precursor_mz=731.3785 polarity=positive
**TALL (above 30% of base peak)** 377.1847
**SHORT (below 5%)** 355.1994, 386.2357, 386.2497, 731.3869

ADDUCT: [2M+Na]+
FORMULA: C21H26N2O3
FRAGMENTS: 377.1847 C21H26N2NaO3+
INSTRUMENT: Bruker timsTOF Pro 2
COLLISION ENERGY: 20 eV
CCS: 270.4
